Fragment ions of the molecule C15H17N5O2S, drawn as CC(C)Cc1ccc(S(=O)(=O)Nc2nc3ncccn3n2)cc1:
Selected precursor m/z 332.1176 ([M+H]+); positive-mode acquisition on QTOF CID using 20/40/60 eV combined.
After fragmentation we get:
masses = np.array([332.1183,266.1399,210.0777,209.0711,198.0084,169.0639,135.0545,134.0464,133.1015,131.0610,107.0482,105.0703,95.0483,91.0546,80.0372])
heights = np.array([999,71,90,25,34,21,655,27,33,152,23,39,44,120,35])
assignment = ["C15H18N5O2S+","","","","C5H4N5O2S+","","","C5H4N5+","C10H13+","","","","","C7H7+",""]
